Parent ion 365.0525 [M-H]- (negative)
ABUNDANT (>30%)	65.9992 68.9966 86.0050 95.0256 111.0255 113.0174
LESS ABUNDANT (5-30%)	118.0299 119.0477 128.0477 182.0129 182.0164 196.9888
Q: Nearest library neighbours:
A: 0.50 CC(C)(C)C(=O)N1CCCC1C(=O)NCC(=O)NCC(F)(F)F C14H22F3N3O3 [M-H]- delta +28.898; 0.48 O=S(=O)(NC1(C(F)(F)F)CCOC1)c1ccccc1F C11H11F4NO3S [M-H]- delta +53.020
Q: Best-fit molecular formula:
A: C14H14ClF3N2O4
Q: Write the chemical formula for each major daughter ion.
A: 118.0299 C7H4NO-, 95.0256 C4H3N2O-, 86.0050 C3HFNO-, 68.9966 CF3-
Q: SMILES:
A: O=C(CNC(=O)c1cc(Cl)c2c(c1)OCCCO2)NCC(F)(F)F
Q: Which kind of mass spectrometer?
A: Bruker timsTOF Pro 2
Q: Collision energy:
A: 60 eV
Q: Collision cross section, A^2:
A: 182.2
